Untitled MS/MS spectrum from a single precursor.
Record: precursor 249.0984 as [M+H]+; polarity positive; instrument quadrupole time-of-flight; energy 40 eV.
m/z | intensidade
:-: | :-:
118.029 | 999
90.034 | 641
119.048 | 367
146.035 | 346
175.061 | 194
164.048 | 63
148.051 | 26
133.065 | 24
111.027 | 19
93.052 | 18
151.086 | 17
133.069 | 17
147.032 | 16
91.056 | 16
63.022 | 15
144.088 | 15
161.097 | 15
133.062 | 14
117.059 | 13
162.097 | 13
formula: C11H12N4O3
smiles: CC(CNC(=O)c1ccc2[nH]nnc2c1)C(=O)O
